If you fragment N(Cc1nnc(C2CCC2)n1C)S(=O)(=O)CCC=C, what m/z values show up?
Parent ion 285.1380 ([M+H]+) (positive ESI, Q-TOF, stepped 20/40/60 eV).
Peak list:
285.139:100 257.108:18 167.130:4 165.115:4 151.100:3 150.104:10 139.099:6 137.083:12 136.088:2 123.068:11 122.072:19 110.072:17
